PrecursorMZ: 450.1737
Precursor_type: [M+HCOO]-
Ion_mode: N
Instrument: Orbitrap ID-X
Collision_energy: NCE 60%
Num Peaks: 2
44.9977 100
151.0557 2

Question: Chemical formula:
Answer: C22H25F2NO4
Question: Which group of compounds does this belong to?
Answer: Benzopyrans / 1-benzopyrans
Question: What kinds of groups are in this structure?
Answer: alcohol; secondary amine; benzene ring; aryl fluoride
Question: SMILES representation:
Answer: OC(CNCC(O)C1CCc2cc(F)ccc2O1)C1CCc2cc(F)ccc2O1
Question: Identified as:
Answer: Levonebivolol
